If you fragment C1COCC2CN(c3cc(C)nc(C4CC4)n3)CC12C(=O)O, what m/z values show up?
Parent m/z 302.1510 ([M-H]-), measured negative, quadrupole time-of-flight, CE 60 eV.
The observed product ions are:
81.045 120
106.041 64
148.087 999
160.091 21
CCS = 206.0
